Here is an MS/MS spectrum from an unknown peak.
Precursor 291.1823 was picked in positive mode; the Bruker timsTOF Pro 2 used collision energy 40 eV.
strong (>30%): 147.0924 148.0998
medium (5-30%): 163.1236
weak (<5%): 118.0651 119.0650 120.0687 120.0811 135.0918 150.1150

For [M+H]+ the neutral molecule weighs 291.1823 - 1.0073 = 290.1750.
12 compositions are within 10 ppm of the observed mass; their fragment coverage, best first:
C15H22N4O2 +2.6 ppm, 99%
C8H19FN10O +7.9 ppm, 98%
C10H20F2N8 -9.9 ppm, 37%
C8H22N10S +0.2 ppm, 5%
On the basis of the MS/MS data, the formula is C15H22N4O2 (+2.6 ppm; 7 rings and double bonds).
My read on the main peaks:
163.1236 C10H15N2+, loss of C5H8N2O2
148.0998 C9H12N2+, loss of C6H11N2O2
147.0924 C9H11N2+, loss of C6H12N2O2
135.0918 C8H11N2+, loss of C7H12N2O2
Putative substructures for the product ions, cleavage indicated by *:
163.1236 *CN(C)c1ccccc1N(C)C
148.0998 *N(C)c1ccccc1N(C)C
147.0924 *N(C)c1ccccc1N(C)C
Our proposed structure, COC(C)c1noc(CN(C)c2ccccc2N(C)C)n1, matches the formula C15H22N4O2.
